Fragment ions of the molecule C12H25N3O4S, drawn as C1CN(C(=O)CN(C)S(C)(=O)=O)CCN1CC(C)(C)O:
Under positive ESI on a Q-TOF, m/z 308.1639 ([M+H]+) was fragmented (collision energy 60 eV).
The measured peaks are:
[82.066,14] "C5H8N+"; [83.062,15] "C4H7N2+"; [97.077,100] "C5H9N2+"; [98.061,34] "C5H8NO+"; [98.097,65] "C6H12N+"; [112.113,42] "C7H14N+"; [122.028,36] "C3H8NO2S+"; [139.124,17] "C8H15N2+"
